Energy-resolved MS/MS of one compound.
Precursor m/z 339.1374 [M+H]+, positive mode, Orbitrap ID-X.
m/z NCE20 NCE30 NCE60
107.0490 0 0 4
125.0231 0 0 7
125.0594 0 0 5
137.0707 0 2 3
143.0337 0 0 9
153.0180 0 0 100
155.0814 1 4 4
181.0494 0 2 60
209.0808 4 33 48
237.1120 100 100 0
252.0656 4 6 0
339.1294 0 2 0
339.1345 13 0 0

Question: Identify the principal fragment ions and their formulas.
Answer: 237.1120 C13H17O4+; 209.0808 C11H13O4+
Question: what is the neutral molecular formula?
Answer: C16H22N2O4S
Question: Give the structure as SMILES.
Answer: CCOc1cc(C(=O)NC2=NCCS2)cc(OCC)c1OCC
Question: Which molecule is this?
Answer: N-(4,5-dihydro-1,3-thiazol-2-yl)-3,4,5-triethoxybenzamide
